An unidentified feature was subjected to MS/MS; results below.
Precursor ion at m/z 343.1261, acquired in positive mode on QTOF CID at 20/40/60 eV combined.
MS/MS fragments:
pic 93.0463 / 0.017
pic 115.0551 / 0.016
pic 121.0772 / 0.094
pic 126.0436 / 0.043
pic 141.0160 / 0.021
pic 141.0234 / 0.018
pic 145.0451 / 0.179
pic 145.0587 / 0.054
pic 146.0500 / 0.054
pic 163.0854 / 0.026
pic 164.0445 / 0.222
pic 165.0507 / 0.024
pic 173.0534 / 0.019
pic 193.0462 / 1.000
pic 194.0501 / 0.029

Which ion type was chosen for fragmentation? [M+H]+. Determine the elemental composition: C19H16F2N2O2. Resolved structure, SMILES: CC(=O)Nc1ccc(NCc2ccc(-c3c(F)cccc3F)o2)cc1.
